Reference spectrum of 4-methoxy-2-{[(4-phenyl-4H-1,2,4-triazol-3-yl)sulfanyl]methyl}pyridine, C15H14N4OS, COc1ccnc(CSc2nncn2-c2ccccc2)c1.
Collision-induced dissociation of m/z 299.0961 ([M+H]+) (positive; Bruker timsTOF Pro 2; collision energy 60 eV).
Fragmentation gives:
67.0424; 4 | 77.0391; 10 | 80.0501; 3 | 91.0549; 4 | 92.0498; 2 | 93.0576; 2 | 95.0370; 9 | 104.0497; 3 | 108.0447; 8 | 109.0523; 2 | 110.0063; 18 | 110.0603; 50 | 111.0139; 24 | 123.0679; 3 | 139.0093; 6 | 146.0717; 16 | 152.0168; 20 | 154.0323; 100
